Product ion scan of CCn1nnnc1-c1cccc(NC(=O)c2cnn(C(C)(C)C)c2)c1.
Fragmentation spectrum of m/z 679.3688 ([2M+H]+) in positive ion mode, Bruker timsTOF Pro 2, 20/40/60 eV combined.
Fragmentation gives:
[340.190, 1000] <C17H22N7O+>; [284.127, 969] <C13H14N7O+>; [256.121, 43]; [241.110, 216]; [228.089, 40]; [213.078, 183]
Collision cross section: 266.7
